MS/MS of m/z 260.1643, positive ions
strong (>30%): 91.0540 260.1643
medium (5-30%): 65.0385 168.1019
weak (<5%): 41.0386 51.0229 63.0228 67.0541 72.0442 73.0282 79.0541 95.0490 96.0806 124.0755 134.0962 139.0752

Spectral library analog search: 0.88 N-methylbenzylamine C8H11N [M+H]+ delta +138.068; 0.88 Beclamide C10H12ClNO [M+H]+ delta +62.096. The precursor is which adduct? [M+H]+. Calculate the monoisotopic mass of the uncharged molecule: 259.1572. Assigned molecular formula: C16H21NO2. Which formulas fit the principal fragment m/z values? 168.1019 C9H14NO2+, 96.0806 C6H10N+, 91.0540 C7H7+, 65.0385 C5H5+, 63.0228 C5H3+. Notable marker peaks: 91.0540 = benzyl/tropylium. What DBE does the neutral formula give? 7. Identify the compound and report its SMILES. c1ccc(CN2CC3CCC(C2)C32OCCO2)cc1. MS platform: Orbitrap ID-X, MSn scans merged into one pseudo-MS2. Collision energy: merged NCE 20/40/45/60.
